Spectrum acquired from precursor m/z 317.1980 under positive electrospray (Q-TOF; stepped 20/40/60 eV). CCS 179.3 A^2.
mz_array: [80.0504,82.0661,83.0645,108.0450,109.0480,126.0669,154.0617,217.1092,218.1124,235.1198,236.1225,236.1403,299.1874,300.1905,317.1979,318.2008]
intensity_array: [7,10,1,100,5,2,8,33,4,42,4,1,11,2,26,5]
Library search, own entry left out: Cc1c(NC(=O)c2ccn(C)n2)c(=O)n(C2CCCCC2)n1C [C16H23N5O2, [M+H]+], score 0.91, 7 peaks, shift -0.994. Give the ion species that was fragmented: [M+H]+. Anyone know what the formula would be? C17H24N4O2. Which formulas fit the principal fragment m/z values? 299.1874 C17H23N4O+; 235.1198 C11H15N4O2+; 217.1092 C11H13N4O+; 154.0617 C6H8N3O2+; 108.0450 C6H6NO+; 82.0661 C5H8N+; 80.0504 C5H6N+. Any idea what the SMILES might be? Cc1c(NC(=O)c2cccn2C)c(=O)n(C2CCCCC2)n1C. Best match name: N-(2-cyclohexyl-1,5-dimethyl-3-oxo-2,3-dihydro-1H-pyrazol-4-yl)-1-methyl-1H-pyrrole-2-carboxamide.
